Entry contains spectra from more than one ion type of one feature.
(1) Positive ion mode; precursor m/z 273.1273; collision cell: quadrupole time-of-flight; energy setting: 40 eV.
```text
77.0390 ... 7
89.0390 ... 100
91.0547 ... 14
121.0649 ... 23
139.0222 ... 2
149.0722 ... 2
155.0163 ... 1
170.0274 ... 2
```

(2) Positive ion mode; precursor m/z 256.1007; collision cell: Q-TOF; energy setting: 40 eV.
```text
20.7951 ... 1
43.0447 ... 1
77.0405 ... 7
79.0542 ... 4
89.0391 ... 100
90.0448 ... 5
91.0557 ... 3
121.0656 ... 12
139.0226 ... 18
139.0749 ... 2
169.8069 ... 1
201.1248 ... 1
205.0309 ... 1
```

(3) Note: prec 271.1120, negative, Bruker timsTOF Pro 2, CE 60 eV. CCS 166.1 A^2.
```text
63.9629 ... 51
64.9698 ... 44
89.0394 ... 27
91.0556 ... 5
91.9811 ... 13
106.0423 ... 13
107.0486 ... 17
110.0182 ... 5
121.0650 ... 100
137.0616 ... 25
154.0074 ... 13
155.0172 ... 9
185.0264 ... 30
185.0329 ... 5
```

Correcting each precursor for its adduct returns 272.1200 from 273.1273 as [M+H]+, 272.1200 from 256.1007 as [M+H-NH3]+, 272.1193 from 271.1120 as [M-H]-.
- Formula: C12H20N2O3S
- Peak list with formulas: from the [M-H]- precursor, 185.0264 C8H9O3S-, 121.0650 C8H9O-, 89.0394 C7H5-, 64.9698 HO2S-, 63.9629 O2S-
- Can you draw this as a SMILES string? COCc1cccc(S(=O)(=O)NCC(C)(C)N)c1
